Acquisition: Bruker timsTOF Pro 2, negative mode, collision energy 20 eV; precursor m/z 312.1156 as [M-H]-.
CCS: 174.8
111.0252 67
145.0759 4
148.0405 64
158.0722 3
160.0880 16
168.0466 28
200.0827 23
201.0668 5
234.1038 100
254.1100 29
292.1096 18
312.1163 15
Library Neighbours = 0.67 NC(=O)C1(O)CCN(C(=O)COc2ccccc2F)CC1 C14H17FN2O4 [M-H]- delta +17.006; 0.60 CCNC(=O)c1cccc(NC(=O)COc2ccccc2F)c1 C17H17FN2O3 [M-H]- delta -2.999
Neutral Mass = 313.1227
Formula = C17H16FN3O2
Fragments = 254.1100 C15H13FN3-; 234.1038 C15H12N3-; 168.0466 C8H7FNO2-; 148.0405 C8H6NO2-; 111.0252 C6H4FO-
Smiles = Cc1ccc2[nH]c(CNC(=O)COc3ccccc3F)nc2c1
Name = 2-(2-fluorophenoxy)-N-[(5-methyl-1H-1,3-benzodiazol-2-yl)methyl]acetamide
